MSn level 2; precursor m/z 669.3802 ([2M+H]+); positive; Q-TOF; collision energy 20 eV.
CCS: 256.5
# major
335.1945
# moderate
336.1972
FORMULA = C16H25F3N2O2
RDBE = 4
